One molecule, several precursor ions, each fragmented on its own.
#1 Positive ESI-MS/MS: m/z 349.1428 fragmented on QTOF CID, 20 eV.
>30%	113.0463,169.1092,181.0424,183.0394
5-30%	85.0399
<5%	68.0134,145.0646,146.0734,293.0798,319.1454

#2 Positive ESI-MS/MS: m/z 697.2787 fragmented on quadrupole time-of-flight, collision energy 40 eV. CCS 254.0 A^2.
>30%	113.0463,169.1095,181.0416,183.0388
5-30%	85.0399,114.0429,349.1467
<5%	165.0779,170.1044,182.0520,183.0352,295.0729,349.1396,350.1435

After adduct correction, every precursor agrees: 348.1355 from 349.1428 as [M+H]+; 348.1357 from 697.2787 as [2M+H]+.
What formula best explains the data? C17H21ClN4O2
Which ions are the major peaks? from the [2M+H]+ precursor, 181.0416 C10H10ClO+, 169.1095 C7H13N4O+, 113.0463 C3H5N4O+
Identify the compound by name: 1-tert-butyl-N-(9-chloro-2,3,4,5-tetrahydro-1-benzoxepin-5-yl)-1H-1,2,3-triazole-4-carboxamide
Write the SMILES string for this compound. CC(C)(C)n1cc(C(=O)NC2CCCOc3c(Cl)cccc32)nn1
